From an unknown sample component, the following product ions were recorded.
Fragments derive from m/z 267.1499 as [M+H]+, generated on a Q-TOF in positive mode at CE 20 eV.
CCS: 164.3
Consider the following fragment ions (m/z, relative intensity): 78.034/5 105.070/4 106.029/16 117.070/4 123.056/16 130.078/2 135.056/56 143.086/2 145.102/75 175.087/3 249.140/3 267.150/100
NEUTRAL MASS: 266.1419
PRECURSOR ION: C17H19N2O+
FRAGMENTS: 145.102 C11H13+; 135.056 C7H7N2O+; 123.056 C6H7N2O+; 106.029 C6H4NO+; 78.034 C5H4N+
FORMULA: C17H18N2O
RDBE: 10
GROUPS: amide; benzene ring; pyridine; pyrrolidine
SMILES: n1ccccc1C(=O)N1CCC(c2ccccc2C)C1
NAME: 2-[3-(2-methylphenyl)pyrrolidine-1-carbonyl]pyridine
